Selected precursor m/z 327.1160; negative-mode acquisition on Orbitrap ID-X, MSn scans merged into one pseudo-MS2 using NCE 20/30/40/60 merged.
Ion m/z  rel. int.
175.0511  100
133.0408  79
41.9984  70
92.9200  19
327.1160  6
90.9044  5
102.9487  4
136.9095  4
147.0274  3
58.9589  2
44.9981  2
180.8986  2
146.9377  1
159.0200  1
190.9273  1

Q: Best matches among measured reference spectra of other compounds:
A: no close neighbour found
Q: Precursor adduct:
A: [M-H]-
Q: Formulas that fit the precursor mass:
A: C20H21ClO2 (+0.8 ppm), C19H21O3P (+1.4 ppm), C18H20N2O2S (-3.9 ppm), C10H21FN4O5S (+4.9 ppm); 31 CHNOPSFCl formulas within 5 ppm
Q: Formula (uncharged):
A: C18H20N2O2S
Q: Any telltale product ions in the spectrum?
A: 41.9984 = cyanate
Q: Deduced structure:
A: CC(=O)Nc1cccc(NC(=O)C2(c3cccs3)CCCC2)c1
